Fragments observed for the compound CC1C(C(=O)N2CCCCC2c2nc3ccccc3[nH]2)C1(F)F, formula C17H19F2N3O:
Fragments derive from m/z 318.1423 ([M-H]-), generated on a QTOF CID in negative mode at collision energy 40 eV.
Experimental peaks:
198.103|100, 200.120|64,
117.046|40, 170.073|38,
143.062|26, 238.099|18,
167.061|15, 262.098|11
CCS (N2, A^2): 175.6
